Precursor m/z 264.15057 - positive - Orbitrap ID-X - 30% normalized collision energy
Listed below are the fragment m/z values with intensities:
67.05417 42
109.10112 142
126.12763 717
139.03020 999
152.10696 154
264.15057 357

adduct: [M+H]+
candidate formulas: C14H18FN3O (-0.4 ppm), C16H22ClN (-3.0 ppm), C17H17N3 (+4.0 ppm), C9H18F5N3 (+4.6 ppm), C11H19F2N3O2 (-4.7 ppm)
formula: C14H18FN3O
smiles: O=C(Nc1ccc(F)nc1)N1CC2CCCC(C2)C1
